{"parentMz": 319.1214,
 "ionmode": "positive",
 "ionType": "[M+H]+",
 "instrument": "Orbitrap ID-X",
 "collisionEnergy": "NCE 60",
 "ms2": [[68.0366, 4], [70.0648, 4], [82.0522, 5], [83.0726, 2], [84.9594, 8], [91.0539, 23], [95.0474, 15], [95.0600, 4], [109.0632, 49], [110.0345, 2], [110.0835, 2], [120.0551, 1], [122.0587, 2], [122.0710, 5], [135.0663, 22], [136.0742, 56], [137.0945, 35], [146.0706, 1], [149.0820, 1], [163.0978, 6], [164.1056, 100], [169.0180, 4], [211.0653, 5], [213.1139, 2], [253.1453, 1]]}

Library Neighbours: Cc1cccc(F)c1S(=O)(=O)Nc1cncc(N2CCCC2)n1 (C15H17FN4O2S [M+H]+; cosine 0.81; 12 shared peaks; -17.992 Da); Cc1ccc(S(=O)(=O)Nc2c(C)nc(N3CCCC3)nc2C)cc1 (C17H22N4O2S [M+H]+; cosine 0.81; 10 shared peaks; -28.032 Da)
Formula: C15H18N4O2S
Fragments: 164.1056 C8H12N4+; 136.0742 C6H8N4+; 109.0632 C5H7N3+
Diagnostic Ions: 91.0539 = benzyl/tropylium; 70.0648 = pyrrolinium (proline/pyrrolidine immonium)
Rdbe: 9
Groups: sulfonamide, benzene ring, pyrrolidine, pyrimidine
Smiles: O=S(=O)(Cc1ccccc1)Nc1cnc(N2CCCC2)nc1
